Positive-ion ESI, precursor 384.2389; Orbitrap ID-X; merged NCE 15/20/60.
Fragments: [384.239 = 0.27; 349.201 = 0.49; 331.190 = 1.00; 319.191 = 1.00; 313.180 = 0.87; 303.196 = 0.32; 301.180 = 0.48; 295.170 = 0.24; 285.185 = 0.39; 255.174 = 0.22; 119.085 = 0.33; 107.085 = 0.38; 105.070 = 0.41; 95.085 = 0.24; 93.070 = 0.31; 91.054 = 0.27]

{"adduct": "[M+NH4]+", "fragments": "331.190 C20H27O4+; 319.191 C19H27O4+; 313.180 C20H25O3+", "formula": "C20H30O6", "groups": "lactone, alcohol, epoxide", "smiles": "CC1(CCC2=CC(O)OC2=O)C(C)CCC2(C)C1CC(O)C(O)C21CO1"}
